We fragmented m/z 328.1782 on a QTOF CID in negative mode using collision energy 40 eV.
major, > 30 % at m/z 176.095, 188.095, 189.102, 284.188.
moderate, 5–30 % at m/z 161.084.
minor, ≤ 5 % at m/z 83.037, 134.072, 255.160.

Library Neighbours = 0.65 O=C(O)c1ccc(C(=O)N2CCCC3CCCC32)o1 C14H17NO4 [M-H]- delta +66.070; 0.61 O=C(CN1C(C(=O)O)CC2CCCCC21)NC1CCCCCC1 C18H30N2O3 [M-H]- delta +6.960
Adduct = [M-H]-
Formula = C17H23N5O2
Fragments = 284.188 C16H22N5-; 255.160 C15H19N4-; 188.095 C9H10N5-; 176.095 C8H10N5-; 161.084 C8H9N4-
Rdbe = 9
Smiles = CCCc1cc(N2CC3CCCCC3(C(=O)O)C2)n2ncnc2n1
